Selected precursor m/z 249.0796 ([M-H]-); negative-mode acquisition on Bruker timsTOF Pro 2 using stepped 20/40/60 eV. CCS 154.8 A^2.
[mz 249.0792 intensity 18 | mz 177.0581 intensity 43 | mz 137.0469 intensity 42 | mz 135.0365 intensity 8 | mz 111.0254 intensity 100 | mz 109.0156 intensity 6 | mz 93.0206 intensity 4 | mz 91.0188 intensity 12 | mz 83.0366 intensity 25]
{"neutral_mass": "250.0866", "formula": "C11H11FN4O2", "precursor_ion": "C11H10FN4O2-", "fragments": "137.0469 C5H5N4O-, 111.0254 C6H4FO-, 83.0366 C2H3N4-", "smiles": "CC(Oc1cccc(F)c1)C(=O)Nc1nnc[nH]1"}
